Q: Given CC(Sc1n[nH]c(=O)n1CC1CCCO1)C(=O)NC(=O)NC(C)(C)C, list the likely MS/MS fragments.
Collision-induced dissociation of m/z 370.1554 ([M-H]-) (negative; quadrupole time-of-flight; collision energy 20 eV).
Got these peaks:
144.0256[2]
170.0035[3]
199.0429[30]
254.0599[22]
271.0865[100]
297.0675[9]
